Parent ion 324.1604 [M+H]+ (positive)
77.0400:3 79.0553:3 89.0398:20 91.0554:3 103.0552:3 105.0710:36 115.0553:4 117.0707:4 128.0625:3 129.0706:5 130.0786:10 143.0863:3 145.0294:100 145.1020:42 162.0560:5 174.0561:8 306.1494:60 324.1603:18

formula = C20H21NO3
groups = amide; alcohol; benzene ring; furan
smiles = Cc1ccc(CC(CO)CNC(=O)c2cc3ccccc3o2)cc1
instrument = Bruker timsTOF Pro 2
collision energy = stepped 20/40/60 eV
ccs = 176.7
